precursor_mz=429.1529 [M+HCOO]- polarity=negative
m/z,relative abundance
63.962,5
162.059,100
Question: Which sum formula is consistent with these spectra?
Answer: C18H28N2O3S2
Question: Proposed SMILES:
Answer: CC1CN(C(=O)NCC2(c3cccs3)CCCCC2)CCS(=O)(=O)C1
Question: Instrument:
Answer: Bruker timsTOF Pro 2
Question: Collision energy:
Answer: 40 eV
Question: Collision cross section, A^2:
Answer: 209.3
